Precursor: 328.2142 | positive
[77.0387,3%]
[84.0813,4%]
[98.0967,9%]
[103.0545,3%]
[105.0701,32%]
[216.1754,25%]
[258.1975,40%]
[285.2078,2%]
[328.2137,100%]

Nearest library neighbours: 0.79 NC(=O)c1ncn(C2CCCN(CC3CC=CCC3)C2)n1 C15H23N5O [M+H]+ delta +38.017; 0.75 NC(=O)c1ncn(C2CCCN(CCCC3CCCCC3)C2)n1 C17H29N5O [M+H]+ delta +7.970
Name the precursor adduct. [M+H]+
exact_mass_neutral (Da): 327.2059
What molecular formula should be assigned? C18H25N5O
Assign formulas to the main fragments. 216.1754 C15H22N+, 105.0701 C8H9+, 98.0967 C6H12N+, 84.0813 C5H10N+
Which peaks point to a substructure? 84.0813 = tetrahydropyridinium (piperidine type), 77.0387 = phenyl
What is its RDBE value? 9
Report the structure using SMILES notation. Cc1ccccc1CCCN1CCCC(n2cnc(C(N)=O)n2)C1
Instrument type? Bruker timsTOF Pro 2
Collision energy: 20/40/60 eV combined
Collision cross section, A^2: 172.5
